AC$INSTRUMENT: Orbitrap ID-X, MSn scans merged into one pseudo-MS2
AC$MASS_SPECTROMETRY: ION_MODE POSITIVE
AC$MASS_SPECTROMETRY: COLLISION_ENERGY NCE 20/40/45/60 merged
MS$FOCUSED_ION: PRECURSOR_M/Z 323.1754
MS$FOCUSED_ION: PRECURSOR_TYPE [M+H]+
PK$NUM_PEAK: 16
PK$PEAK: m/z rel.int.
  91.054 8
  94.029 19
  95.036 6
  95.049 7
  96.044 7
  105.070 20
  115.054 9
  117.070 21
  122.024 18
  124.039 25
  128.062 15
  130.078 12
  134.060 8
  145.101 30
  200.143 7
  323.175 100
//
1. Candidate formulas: C20H22N2O2 (0.0 ppm), C12H26N4O4S (+2.0 ppm), C13H22N8S (-2.1 ppm), C15H22F4N2O (+4.0 ppm); 14 CHNOPSFCl formulas within 5 ppm
2. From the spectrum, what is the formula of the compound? C20H22N2O2
3. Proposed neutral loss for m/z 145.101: C9H10N2O2
4. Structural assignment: Cc1ccccc1C1CC(N(C(=O)c2cncc(O)c2)C2CC2)C1
